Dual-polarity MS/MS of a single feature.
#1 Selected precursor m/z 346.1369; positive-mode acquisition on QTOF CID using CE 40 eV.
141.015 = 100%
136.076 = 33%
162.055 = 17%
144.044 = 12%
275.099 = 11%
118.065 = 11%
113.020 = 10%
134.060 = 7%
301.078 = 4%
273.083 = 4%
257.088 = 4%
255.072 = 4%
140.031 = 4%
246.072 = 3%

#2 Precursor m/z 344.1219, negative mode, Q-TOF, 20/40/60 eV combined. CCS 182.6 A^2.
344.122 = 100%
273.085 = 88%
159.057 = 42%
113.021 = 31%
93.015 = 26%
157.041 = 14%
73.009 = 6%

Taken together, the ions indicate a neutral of 345.1296 from 346.1369 as [M+H]+, 345.1292 from 344.1219 as [M-H]-.
Assigned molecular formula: C18H17F2N3O2
Major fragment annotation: from the [M+H]+ precursor, 275.099 C15H13F2N2O+, 144.044 C9H6NO+, 141.015 C7H3F2O+, 118.065 C8H8N+, 113.020 C6H3F2+
2D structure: CCNC(=O)N1CCc2ccc(NC(=O)c3cc(F)cc(F)c3)cc21
Compound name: 6-(3,5-difluorobenzamido)-N-ethyl-2,3-dihydro-1H-indole-1-carboxamide
